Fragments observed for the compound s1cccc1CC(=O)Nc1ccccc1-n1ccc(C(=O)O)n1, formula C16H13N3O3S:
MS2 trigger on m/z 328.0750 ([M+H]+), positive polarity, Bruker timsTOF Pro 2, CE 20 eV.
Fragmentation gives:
+++ (30-100%) | 204.078 186.067
++ (5-30%) | 310.065 125.006 97.011
+ (0-5%) | 282.071 160.088
CCS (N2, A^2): 170.7
